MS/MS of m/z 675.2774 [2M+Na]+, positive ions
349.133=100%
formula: C19H19FN2O2
precursor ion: C38H38F2N4NaO4+
instrument: Bruker timsTOF Pro 2
collision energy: 20 eV
ccs: 247.7
